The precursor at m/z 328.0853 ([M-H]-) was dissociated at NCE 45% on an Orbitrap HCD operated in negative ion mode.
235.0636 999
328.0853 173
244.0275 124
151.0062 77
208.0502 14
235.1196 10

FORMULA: C17H16ClN3O2
SMILES: C(CC)CC(=O)Nc1ccc(-c2nc3ncccc3o2)c(Cl)c1
